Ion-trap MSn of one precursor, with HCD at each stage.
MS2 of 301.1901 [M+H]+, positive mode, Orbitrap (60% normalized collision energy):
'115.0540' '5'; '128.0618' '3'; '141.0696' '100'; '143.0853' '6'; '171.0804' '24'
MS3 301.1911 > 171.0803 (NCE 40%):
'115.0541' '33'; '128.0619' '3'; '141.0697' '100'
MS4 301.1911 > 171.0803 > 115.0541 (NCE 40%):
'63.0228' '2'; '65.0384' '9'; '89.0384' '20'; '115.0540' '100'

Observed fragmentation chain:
C18H25N2O2+ -(C6H14N2O)-> C12H11O+ -(C3H4O)-> C9H7+
Which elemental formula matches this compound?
C18H24N2O2
Enter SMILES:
COc1ccc2ccccc2c1CNCCN1CCOCC1
